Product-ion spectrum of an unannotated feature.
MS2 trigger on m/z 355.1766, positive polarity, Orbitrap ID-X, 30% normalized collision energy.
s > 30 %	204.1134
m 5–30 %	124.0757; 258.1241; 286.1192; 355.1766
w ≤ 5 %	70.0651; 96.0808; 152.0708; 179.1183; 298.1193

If [M+H]+ is correct, the neutral compound is 355.1766 - 1.0073 = 354.1693 Da.
Note: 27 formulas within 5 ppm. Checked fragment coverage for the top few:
C10H24FN8O3P +0.1 ppm, 100%
C19H22N4O3 +0.4 ppm, 100%
C12H22N10OS -1.6 ppm, 100%
C15H26F3N2O2P +2.6 ppm, 100%
Result: C19H22N4O3 (+0.4 ppm, RDBE 11). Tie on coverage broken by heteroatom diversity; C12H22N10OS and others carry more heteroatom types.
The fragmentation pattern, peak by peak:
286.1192 C15H16N3O3+, loss of C4H7N
258.1241 C14H16N3O2+, loss of C5H7NO
204.1134 C11H14N3O+, loss of C8H9NO2
124.0757 C7H10NO+, loss of C12H13N3O2
70.0651 C4H8N+, loss of C15H15N3O3; pyrrolinium (proline/pyrrolidine immonium)
Substructures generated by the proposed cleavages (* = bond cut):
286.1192 *C(=O)CC(*)c1nc(-c2cc3c([nH]c2=O)C(C)CCC3)no1
124.0757 *C1CC(=O)N(C2CC2)C1
70.0651 *CN(*)C1CC1
Taken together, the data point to CC1CCCc2cc(-c3noc(C4CC(=O)N(C5CC5)C4)n3)c(=O)[nH]c21 (C19H22N4O3).
